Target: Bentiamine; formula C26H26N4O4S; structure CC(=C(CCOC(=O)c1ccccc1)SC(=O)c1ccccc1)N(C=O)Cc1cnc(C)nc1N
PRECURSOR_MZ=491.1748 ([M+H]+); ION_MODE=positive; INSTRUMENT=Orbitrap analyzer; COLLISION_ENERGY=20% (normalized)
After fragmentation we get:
- strong: 122.0709 [C6H8N3+] / 491.1751 [C26H27N4O4S+]
- medium: 105.0331 [C7H5O+] / 220.0790 [C12H14NOS+] / 248.0742 [C13H14NO2S+]
- weak: 226.0978 / 342.1163 [C19H20NO3S+] / 463.1798 [C25H27N4O3S+]
